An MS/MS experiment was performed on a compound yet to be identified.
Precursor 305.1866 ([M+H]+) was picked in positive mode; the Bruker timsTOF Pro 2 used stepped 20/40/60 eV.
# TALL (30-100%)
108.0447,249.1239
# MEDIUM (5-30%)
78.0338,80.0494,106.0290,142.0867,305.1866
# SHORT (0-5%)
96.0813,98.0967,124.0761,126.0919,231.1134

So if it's [M+H]+, the molecule itself is 305.1866 - 1.0073 = 304.1793 Da.
With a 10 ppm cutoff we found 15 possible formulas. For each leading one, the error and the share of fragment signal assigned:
C17H24N2O3 +2.1 ppm, 100%
C15H26F2N2S +2.8 ppm, 58%
C12H25ClN6O +4.9 ppm, 58%
C11H25N6O2P +5.5 ppm, 47%
Assigning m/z 108.0447 as C6H6NO+ works for C17H24N2O3; the same peak has no subformula in C15H26F2N2S.
C17H24N2O3 accounts for the largest share of fragment intensity and is selected (+2.1 ppm, RDBE 7).
Fragments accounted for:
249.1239 C13H17N2O3+, loss of butene (C4H8)
142.0867 C7H12NO2+, loss of C10H13NO
124.0761 C7H10NO+, loss of C10H15NO2
108.0447 C6H6NO+, loss of C11H19NO2
106.0290 C6H4NO+, loss of C11H21NO2
80.0494 C5H6N+, loss of C12H19NO3
78.0338 C5H4N+, loss of C12H21NO3
Candidate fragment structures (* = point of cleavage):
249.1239 *OC(=O)C1CCCN(C(=O)c2cccnc2)C1C
142.0867 *OC(=O)C1CCCN(*)C1C
108.0447 *C(=O)c1cccnc1
106.0290 *C(=O)c1cccnc1
Answer: rac-tert-butyl (2R,3R)-2-methyl-1-(pyridine-3-carbonyl)piperidine-3-carboxylate; C17H24N2O3; CC1C(C(=O)OC(C)(C)C)CCCN1C(=O)c1cccnc1
